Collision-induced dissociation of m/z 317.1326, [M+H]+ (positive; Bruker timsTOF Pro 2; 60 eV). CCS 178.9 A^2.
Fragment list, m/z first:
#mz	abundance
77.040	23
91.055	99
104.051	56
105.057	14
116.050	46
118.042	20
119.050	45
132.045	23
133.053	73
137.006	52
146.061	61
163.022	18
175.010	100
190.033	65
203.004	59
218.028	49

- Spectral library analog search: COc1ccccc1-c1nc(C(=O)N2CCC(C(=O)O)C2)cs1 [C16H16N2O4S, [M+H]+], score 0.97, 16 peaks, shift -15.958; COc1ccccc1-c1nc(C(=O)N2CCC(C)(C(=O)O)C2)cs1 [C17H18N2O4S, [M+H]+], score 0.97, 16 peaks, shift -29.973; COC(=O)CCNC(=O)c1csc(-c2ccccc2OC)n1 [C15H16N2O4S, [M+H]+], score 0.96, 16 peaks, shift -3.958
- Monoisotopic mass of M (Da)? 316.1245
- Molecular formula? C17H20N2O2S
- Which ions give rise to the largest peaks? 218.028 C11H8NO2S+, 203.004 C10H5NO2S+, 190.033 C10H8NOS+, 175.010 C9H5NOS+, 91.055 C7H7+, 77.040 C6H5+
- The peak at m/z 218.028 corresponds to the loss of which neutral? C6H13N
- Which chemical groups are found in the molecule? amide; methoxy; benzene ring; thiazole
- Propose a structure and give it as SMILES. COc1ccccc1-c1nc(C(=O)NC2CCCCC2)cs1
- Any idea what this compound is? N-cyclohexyl-2-(2-methoxyphenyl)-1,3-thiazole-4-carboxamide
